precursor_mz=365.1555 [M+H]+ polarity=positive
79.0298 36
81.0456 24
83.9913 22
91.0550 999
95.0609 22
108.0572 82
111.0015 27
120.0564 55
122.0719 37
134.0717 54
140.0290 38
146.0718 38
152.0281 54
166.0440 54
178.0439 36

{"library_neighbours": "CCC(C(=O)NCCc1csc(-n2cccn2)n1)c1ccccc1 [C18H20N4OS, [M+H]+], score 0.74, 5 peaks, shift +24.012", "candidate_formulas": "C20H22F2O4 (-1.1 ppm), C21H23F3S (+2.7 ppm), C19H20N6S (+3.3 ppm), C12H27ClF2N4O2S (-8.0 ppm); 87 CHNOPSFCl formulas within 10 ppm", "formula": "C19H20N6S", "fragments": "120.0564 C6H6N3+, 108.0572 C5H6N3+, 91.0550 C7H7+", "groups": "thioether; benzene ring; piperazine", "smiles": "c1ccc(CSc2cncc(N3CCN(c4cnccn4)CC3)n2)cc1", "instrument": "Bruker timsTOF Pro 2", "collision_energy": "60 eV", "ccs": "174.9"}
